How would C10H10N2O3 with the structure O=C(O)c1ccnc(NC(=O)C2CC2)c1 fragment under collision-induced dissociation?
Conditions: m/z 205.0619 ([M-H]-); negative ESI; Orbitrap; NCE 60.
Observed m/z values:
strong (>30%): 93.045 [C5H5N2-] 84.045 [C4H6NO-] 41.998 [CNO-]
medium (5-30%): 66.034 [C4H4N-]
weak (<5%): 119.025 [C6H3N2O-] 111.025 94.029 [C5H4NO-] 91.030 [C5H3N2-] 67.018 [C4H3O-]
